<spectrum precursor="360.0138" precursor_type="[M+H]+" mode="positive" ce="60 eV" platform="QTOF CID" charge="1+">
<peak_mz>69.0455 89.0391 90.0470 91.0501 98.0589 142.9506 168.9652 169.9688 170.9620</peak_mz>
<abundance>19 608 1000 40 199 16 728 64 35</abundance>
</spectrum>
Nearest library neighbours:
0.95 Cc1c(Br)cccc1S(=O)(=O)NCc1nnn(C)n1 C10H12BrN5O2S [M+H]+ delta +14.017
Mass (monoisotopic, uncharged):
359.0052
Empirical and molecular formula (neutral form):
C11H14BrN5O2S
Which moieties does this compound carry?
sulfonamide, benzene ring, aryl bromide
Enter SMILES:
Cc1ccc(Br)cc1S(=O)(=O)N(C)Cc1nnn(C)n1
